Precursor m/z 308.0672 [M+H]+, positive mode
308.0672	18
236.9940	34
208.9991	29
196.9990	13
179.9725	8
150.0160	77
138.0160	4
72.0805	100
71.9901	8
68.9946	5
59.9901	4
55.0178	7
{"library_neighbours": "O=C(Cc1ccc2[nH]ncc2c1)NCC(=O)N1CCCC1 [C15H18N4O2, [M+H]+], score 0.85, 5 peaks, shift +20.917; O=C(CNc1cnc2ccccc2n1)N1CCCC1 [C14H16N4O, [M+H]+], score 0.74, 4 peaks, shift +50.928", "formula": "C11H12F3N3O2S", "smiles": "O=C(CSc1nc(=O)cc(C(F)(F)F)[nH]1)N1CCCC1", "instrument": "Orbitrap ID-X, MSn scans merged into one pseudo-MS2", "collision_energy": "NCE 20/30/40/60 merged"}
